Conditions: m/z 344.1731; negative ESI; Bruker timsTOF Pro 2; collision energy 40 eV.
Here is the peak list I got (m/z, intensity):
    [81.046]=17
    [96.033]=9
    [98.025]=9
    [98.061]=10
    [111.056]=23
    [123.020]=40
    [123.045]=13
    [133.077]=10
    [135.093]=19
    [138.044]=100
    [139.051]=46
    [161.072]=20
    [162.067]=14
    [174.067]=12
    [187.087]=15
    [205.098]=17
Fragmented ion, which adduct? [M-H]-. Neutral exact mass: 345.1801. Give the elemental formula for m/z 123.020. C5H3N2O2-. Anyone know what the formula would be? C17H23N5O3. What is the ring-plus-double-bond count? 9. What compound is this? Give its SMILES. CCN1C(=O)CCC(C(=O)Nc2c(C)noc2C)C1c1ccnn1C. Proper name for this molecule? (2S,3S)-N-(3,5-dimethyl-1,2-oxazol-4-yl)-1-ethyl-2-(1-methyl-1H-pyrazol-5-yl)-6-oxopiperidine-3-carboxamide.
